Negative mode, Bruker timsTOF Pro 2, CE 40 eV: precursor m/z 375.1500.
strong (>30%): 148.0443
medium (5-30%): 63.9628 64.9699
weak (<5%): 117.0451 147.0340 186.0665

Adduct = [M-H]-
Formula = C18H24N4O3S
Smiles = O=C(c1cn2ccccc2n1)N1CCCC(S(=O)(=O)NC2CCCC2)C1
Name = N-cyclopentyl-1-{imidazo[1,2-a]pyridine-2-carbonyl}piperidine-3-sulfonamide
